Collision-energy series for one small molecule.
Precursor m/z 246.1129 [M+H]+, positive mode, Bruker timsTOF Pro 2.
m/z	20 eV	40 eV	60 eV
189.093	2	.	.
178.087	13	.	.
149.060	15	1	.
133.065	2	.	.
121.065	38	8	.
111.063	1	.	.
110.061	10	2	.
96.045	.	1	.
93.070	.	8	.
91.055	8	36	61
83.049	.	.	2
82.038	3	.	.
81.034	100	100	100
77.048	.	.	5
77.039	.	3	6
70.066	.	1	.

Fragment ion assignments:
178.087 C10H12NO2+, 149.060 C9H9O2+, 121.065 C8H9O+, 91.055 C7H7+, 81.034 C5H5O+
Which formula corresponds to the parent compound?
C14H15NO3
What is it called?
N-[(furan-2-yl)methyl]-2-(3-methylphenoxy)acetamide
Elucidated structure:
Cc1cccc(OCC(=O)NCc2ccco2)c1
